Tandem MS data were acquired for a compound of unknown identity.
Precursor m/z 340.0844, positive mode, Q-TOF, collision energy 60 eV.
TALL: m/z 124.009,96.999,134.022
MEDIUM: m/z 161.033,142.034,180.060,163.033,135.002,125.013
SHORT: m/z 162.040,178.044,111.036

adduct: [M+H]+
formula: C14H12F3N5S
smiles: FC(F)(F)c1ncc(CNc2nc(CC)nc3sccc23)cn1
